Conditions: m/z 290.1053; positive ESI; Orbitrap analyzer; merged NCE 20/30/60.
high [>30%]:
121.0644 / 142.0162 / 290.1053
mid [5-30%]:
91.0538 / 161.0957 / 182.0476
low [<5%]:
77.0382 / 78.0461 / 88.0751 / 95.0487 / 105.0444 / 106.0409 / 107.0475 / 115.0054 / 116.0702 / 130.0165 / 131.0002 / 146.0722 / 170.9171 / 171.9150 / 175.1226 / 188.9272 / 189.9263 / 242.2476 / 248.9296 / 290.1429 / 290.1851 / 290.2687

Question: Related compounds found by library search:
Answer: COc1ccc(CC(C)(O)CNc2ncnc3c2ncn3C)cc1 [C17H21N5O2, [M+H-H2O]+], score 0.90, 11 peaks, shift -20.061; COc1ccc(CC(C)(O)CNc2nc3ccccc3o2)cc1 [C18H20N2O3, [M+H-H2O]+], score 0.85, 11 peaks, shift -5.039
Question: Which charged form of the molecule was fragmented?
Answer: [M+H-H2O]+
Question: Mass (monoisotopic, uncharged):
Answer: 307.1088
Question: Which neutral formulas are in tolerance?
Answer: C15H18ClN3O2 (-0.5 ppm), C8H17F4N5OS (-1.3 ppm), C10H15F2N5O4 (-2.0 ppm), C10H19Cl2N7 (+2.2 ppm); 19 CHNOPSFCl formulas within 5 ppm
Question: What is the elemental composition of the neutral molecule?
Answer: C15H18ClN3O2
Question: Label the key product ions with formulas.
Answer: 182.0476 C8H9ClN3+; 161.0957 C11H13O+; 142.0162 C5H5ClN3+; 121.0644 C8H9O+; 91.0538 C7H7+
Question: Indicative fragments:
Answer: 121.0644 = methoxybenzyl, 91.0538 = benzyl/tropylium
Question: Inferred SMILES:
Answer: COc1ccc(CC(C)(O)CNc2ncc(Cl)cn2)cc1
